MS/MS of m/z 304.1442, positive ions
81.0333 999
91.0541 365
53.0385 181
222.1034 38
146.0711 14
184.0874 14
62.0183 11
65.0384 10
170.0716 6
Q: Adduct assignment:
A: [M+H]+
Q: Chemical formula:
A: C19H17N3O
Q: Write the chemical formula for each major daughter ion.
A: 222.1034 C14H12N3+, 91.0541 C7H7+, 81.0333 C5H5O+, 53.0385 C4H5+
Q: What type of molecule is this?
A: Organoheterocyclic compounds > Benzimidazoles
Q: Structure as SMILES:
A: c1ccc(Cn2c(NCc3ccco3)nc3ccccc32)cc1
Q: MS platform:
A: Orbitrap ID-X
Q: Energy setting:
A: 60% (normalized)
